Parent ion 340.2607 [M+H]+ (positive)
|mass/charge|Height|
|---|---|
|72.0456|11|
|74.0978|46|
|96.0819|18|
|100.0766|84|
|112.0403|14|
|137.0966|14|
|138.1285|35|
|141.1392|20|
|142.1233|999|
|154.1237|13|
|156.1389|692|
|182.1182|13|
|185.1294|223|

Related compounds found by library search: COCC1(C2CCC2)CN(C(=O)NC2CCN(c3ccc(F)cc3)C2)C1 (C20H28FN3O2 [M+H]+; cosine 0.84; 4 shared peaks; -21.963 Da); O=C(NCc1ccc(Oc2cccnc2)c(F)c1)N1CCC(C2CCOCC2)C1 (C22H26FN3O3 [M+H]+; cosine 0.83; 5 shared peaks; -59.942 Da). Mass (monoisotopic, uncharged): 339.2522. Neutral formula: C18H33N3O3. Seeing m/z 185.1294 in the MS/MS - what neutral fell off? C9H17NO. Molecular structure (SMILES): CCN(CC)C(=O)CCCNC(=O)N1CCCC2(CCCCO2)C1. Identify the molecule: N,N-diethyl-4-({1-oxa-8-azaspiro[5.5]undecane-8-carbonyl}amino)butanamide. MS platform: Bruker timsTOF Pro 2. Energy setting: 40 eV. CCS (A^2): 185.8.
